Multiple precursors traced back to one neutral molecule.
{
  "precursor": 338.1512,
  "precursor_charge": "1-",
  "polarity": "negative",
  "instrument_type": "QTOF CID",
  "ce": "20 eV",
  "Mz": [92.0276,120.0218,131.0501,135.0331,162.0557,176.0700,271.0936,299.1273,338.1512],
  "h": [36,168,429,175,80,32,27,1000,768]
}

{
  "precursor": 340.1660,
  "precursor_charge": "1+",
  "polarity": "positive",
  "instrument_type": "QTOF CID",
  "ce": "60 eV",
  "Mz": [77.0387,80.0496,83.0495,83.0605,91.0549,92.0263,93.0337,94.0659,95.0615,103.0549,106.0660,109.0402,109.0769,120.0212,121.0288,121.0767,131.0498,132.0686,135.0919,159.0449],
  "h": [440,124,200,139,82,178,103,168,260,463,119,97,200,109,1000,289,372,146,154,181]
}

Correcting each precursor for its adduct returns 339.1585 from 338.1512 as [M-H]-, 339.1587 from 340.1660 as [M+H]+.
What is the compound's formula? C19H21N3O3. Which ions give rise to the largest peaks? from the [M-H]- precursor, 299.1273 C16H17N3O3-, 176.0700 C10H10NO2-, 162.0557 C9H8NO2-, 135.0331 C7H5NO2-, 131.0501 C9H7O-. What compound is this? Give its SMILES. C#CCOc1ccc(C(=O)NC2CCOC(c3ccnn3C)C2)cc1.
